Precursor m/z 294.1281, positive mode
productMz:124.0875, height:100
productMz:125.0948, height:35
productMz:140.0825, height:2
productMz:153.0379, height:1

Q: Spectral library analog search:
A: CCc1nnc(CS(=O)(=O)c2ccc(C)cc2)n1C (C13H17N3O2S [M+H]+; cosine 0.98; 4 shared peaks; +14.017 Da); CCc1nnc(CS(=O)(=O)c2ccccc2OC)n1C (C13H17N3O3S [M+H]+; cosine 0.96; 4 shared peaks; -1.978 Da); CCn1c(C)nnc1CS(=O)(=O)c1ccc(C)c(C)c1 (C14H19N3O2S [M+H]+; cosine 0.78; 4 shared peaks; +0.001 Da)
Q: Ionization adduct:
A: [M+H]+
Q: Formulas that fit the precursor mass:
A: C11H17F6NO (-2.1 ppm), C14H19N3O2S (+3.5 ppm), C16H20ClNO2 (+8.8 ppm); 28 CHNOPSFCl formulas within 10 ppm
Q: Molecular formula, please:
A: C14H19N3O2S
Q: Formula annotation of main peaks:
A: 124.0875 C6H10N3+
Q: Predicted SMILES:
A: CCc1nnc(CS(=O)(=O)c2ccc(C)c(C)c2)n1C
Q: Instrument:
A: Bruker timsTOF Pro 2
Q: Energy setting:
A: 40 eV
